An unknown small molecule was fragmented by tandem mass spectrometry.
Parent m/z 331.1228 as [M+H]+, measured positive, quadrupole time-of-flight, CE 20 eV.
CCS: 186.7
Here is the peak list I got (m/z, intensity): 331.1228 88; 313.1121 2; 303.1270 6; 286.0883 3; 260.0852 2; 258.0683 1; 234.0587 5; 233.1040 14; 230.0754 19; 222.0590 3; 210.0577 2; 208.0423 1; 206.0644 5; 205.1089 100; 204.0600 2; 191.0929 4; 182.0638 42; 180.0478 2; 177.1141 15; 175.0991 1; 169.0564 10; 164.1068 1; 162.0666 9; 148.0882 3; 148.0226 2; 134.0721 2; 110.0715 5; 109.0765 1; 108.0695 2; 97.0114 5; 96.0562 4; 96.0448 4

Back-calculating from [M+H]+, 331.1228 - 1.0073 yields a neutral mass of 330.1155 Da.
Taking C16H18N4O2S from the 66 candidates at 10 ppm (+1.4 ppm error, RDBE 10).
What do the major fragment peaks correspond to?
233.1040 C11H13N4O2+, loss of C5H6S
205.1089 C10H13N4O+, loss of C6H6OS
182.0638 C9H12NOS+, loss of C7H7N3O
177.1141 C9H13N4+, loss of C7H6O2S
162.0666 C8H8N3O+, loss of C8H11NOS
Solution: 4-{[3-(1-methyl-1H-pyrazol-4-yl)-1,2-oxazol-5-yl]methyl}-2-(thiophen-3-yl)morpholine (C16H18N4O2S), SMILES Cn1cc(-c2cc(CN3CCOC(c4ccsc4)C3)on2)cn1.
